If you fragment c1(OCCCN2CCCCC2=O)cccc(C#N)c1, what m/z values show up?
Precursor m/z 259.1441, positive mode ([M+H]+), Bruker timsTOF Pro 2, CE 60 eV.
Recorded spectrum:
67.0537 (24), 70.0647 (44), 75.0224 (33), 77.0379 (48), 82.0643 (66), 83.0724 (21), 84.0803 (999), 96.0807 (24), 102.0337 (112), 112.0757 (69), 112.1114 (27)
Collision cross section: 165.0
